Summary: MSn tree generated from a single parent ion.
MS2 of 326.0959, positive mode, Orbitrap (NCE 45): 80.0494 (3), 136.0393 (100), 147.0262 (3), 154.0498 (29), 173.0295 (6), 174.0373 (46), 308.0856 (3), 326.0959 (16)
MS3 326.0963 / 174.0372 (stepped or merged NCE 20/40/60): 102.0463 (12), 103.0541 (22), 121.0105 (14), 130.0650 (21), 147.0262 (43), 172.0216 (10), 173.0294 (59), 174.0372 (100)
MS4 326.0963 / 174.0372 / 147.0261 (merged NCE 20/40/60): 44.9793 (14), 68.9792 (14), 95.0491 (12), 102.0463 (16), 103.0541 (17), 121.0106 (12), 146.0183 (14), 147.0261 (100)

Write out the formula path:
C17H16N3O2S+, minus C7H8N2O2 gives C10H8NS+, minus CHN gives C9H7S+
Question: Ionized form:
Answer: [M+H]+
Question: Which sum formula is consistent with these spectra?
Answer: C17H15N3O2S
Question: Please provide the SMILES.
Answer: c1(-c2cncc(CNC(=O)c3cccnc3OC)c2)ccsc1
